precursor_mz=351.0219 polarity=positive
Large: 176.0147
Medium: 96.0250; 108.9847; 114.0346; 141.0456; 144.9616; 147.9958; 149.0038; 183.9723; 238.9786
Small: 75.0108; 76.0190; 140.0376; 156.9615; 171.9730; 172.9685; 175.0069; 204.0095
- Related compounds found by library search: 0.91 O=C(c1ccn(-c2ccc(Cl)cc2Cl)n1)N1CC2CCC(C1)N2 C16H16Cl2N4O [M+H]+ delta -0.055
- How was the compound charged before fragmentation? [M+H]+
- Monoisotopic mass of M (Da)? 350.0137
- Provide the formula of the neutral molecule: C15H9Cl2FN4O
- Formula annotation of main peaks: 238.9786 C10H5Cl2N2O+, 141.0456 C6H6FN2O+, 96.0250 C5H3FN+
- What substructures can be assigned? amide, benzene ring, pyridine, pyrazole, aryl fluoride, aryl chloride
- Annotation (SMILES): O=C(Nc1cccc(F)n1)c1ccn(-c2ccc(Cl)cc2Cl)n1
- MS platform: Bruker timsTOF Pro 2
- Energy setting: 60 eV
- Collision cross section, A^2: 178.3
